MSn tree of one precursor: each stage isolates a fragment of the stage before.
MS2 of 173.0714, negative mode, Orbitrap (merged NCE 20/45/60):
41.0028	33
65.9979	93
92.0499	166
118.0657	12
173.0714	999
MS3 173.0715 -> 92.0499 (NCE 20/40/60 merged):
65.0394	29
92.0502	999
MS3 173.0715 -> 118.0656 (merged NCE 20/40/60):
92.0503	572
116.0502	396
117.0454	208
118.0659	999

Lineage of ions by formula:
C10H9N2O- -(C4H3NO)-> C6H6N-
C10H9N2O- -(C2HNO)-> C8H8N-
- Adduct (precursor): [M-H]-
- Write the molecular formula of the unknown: C10H10N2O
- Class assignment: Organoheterocyclic compounds > Azolines > Pyrazolines
- Which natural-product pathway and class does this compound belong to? Alkaloids > Anthranilic acid alkaloids > Quinazoline alkaloids
- Give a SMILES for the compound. CC1=NN(c2ccccc2)C(=O)C1
- Library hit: edaravone
- Reported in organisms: Homo sapiens
